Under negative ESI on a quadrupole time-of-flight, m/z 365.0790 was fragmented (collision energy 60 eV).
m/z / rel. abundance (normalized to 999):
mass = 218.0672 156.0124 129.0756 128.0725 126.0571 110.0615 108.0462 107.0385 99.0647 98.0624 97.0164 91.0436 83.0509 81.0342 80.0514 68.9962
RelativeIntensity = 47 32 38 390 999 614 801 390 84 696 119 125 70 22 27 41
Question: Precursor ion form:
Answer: [M-H]-
Question: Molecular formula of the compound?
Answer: C14H17F3N2O4S
Question: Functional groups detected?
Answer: amide, aniline nitrogen, benzene ring, trifluoromethyl
Question: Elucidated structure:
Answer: NC(=O)C1(CNc2ccccc2S(=O)(=O)C(F)(F)F)CCOCC1
